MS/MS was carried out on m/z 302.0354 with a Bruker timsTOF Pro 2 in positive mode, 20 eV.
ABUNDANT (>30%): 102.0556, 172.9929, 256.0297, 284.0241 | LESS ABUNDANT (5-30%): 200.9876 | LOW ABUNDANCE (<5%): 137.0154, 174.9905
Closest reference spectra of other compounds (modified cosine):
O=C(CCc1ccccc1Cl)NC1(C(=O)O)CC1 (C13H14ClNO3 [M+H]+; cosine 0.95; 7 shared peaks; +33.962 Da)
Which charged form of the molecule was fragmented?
[M+H]+
Give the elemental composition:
C13H13Cl2NO3
Precursor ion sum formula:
C13H14Cl2NO3+
Which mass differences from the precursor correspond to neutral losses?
CH2O2 (formic acid (or H2O + CO)) to 256.0297
Unsaturation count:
7
SMILES:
O=C(CCc1cccc(Cl)c1Cl)NC1(C(=O)O)CC1
Best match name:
1-[3-(2,3-dichlorophenyl)propanamido]cyclopropane-1-carboxylic acid
